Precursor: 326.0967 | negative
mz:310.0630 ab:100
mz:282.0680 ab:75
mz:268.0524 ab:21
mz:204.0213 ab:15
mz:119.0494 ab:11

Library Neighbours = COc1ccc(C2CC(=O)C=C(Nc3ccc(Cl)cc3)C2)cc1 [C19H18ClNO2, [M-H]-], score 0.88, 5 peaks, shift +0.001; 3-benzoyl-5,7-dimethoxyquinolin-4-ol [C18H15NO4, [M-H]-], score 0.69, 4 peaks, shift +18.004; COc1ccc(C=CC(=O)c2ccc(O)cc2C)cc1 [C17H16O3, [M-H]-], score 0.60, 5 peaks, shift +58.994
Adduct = [M-H]-
Formula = C17H17N3O2S
Smiles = CC1(C)Cc2c(sc3nc(-c4ccccc4)n(N)c(=O)c23)CO1
Instrument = Orbitrap ID-X
Collision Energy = 60% (normalized)
